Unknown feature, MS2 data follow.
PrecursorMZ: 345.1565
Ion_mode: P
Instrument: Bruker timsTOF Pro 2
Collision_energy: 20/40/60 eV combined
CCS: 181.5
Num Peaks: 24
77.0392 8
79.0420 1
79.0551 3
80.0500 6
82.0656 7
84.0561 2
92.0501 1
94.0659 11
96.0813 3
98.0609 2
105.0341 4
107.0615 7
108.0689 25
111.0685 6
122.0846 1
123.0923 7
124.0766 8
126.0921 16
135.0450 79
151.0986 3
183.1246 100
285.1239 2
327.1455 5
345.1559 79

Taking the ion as [M+H]+, the neutral mass is 345.1565 - 1.0073 = 344.1492 Da.
Filtering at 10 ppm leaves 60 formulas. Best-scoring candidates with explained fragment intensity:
C10H20N10O2S +0.2 ppm, 100%
C14H21FN4O5 -1.1 ppm, 100%
C17H20N4O4 +2.2 ppm, 100%
Coverage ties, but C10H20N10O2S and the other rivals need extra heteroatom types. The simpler C17H20N4O4 is right (+2.2 ppm; RDBE 10).
Explained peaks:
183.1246 C8H15N4O+, loss of C9H6O3
135.0450 C8H7O2+, loss of C9H14N4O2; methylenedioxybenzyl or methoxybenzoyl
126.0921 C7H12NO+, loss of C10H9N3O3
124.0766 C7H10NO+, loss of C10H11N3O3
108.0689 C6H8N2+, loss of C11H13N2O4
107.0615 C6H7N2+, loss of C11H14N2O4
94.0659 C6H8N+, loss of C11H13N3O4
82.0656 C5H8N+, loss of C12H13N3O4
77.0392 C6H5+, loss of C11H16N4O4; phenyl
Substructure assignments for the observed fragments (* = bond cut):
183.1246 *N1CC(OC)C(c2cn(C)nn2)C1
135.0450 *Cc1ccc2c(c1)OCO2
The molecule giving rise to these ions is COC1CN(C(=O)Cc2ccc3c(c2)OCO3)CC1c1cn(C)nn1 (C17H20N4O4).
